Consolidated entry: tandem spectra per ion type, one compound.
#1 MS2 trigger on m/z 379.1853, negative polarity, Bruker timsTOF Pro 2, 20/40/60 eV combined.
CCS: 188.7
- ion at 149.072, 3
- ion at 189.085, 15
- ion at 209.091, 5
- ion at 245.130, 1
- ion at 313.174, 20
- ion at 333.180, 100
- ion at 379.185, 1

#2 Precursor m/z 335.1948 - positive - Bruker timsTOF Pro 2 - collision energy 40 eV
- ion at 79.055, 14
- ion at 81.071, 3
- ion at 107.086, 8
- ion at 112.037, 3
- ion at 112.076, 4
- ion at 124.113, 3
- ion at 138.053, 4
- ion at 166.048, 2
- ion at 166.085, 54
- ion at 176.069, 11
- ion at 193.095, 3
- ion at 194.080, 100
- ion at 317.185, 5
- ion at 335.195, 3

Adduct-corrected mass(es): 334.1871 from 379.1853 as [M+HCOO]-; 334.1875 from 335.1948 as [M+H]+.
Which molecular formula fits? C16H25F3N2O2
What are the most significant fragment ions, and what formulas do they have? from the [M+HCOO]- precursor, 333.180 C16H24F3N2O2-; 313.174 C16H23F2N2O2-; 209.091 C8H12F3N2O-; 189.085 C8H11F2N2O-
Annotated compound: N-[3-(hydroxymethyl)bicyclo[2.2.1]heptan-2-yl]-1-(2,2,2-trifluoroethyl)piperidine-4-carboxamide
What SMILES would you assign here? N1(CC(F)(F)F)CCC(C(=O)NC2C3CCC(C3)C2CO)CC1
